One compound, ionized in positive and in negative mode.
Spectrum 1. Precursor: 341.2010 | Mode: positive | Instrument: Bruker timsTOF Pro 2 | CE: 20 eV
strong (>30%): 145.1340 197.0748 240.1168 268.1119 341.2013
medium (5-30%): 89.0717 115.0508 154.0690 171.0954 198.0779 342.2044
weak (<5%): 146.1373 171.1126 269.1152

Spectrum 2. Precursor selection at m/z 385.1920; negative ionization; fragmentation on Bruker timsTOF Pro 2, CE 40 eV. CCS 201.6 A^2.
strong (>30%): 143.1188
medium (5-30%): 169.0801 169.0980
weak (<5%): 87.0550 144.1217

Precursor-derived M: 340.1937 from 341.2010 as [M+H]+; 340.1938 from 385.1920 as [M+HCOO]-.
Top-ranked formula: C16H28N4O2S
Fragmentation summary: from the [M+H]+ precursor, 268.1119 C12H18N3O2S+; 240.1168 C11H18N3OS+; 197.0748 C9H13N2OS+; 171.0954 C8H15N2S+; 145.1340 C7H17N2O+
Inferred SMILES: CC(NC(=O)NCc1csc(C(C)(C)C)n1)C(=O)NC(C)(C)C
What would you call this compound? N-tert-butyl-2-({[(2-tert-butyl-1,3-thiazol-4-yl)methyl]carbamoyl}amino)propanamide
